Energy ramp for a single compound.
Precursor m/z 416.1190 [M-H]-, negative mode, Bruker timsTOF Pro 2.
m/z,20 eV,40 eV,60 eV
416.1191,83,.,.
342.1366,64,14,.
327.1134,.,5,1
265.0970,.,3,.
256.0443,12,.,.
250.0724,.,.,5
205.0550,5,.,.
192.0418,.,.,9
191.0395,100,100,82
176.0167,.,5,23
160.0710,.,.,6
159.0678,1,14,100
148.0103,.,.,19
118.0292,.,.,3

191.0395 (C8H7N4S-) dominates at low energy and 159.0678 (C8H7N4-) at high energy.
1. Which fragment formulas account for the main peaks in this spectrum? 256.0443 C14H10NO2S-, 191.0395 C8H7N4S-, 159.0678 C8H7N4-
2. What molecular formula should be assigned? C22H19N5O2S
3. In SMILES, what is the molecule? Cn1c(SCC(=O)Nc2ccc(Oc3ccccc3)cc2)nnc1-c1ccncc1
